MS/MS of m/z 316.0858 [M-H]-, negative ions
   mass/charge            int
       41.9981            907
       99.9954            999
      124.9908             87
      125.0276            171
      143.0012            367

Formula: C16H16ClN3O2
Diagnostic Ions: 41.9981 = cyanate
Smiles: O=C1CCC(NC(=O)c2cc(Cl)c[nH]2)C(c2ccccc2)N1
Instrument: Orbitrap ID-X
Collision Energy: NCE 60%
